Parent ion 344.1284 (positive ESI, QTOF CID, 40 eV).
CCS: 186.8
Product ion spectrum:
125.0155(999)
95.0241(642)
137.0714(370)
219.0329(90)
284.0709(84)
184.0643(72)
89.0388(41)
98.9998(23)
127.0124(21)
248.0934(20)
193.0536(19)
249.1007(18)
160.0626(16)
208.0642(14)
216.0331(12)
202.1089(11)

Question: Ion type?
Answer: [M+H]+
Question: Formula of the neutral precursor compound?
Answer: C17H18ClN5O
Question: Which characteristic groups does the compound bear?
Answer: amide, benzene ring, pyrazole, aryl chloride
Question: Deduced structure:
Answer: CC(C)n1ccc(C(=O)Nc2ccnn2Cc2cccc(Cl)c2)n1
